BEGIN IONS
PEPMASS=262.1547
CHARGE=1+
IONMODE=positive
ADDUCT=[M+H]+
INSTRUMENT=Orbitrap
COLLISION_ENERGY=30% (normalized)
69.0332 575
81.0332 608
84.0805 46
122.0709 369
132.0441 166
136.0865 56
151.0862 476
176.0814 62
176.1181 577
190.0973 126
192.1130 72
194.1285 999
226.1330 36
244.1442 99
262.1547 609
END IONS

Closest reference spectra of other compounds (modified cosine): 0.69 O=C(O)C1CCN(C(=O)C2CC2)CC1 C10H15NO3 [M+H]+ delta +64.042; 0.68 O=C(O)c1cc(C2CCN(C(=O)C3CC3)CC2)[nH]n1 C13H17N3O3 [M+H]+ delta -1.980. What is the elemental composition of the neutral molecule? C14H19N3O2. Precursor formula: C14H20N3O2+. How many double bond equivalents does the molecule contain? 7. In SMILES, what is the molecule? O=C(Nc1cccnc1N1CCC(O)CC1)C1CC1.
